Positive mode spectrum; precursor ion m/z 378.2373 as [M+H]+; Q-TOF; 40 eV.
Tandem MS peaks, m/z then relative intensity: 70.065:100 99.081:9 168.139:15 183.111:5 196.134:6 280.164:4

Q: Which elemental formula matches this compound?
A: C18H30F3N3O2
Q: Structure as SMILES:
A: C1CCC(C(=O)N2CCCN(CC(F)(F)F)CC2)N1C(=O)CC(C)(C)C
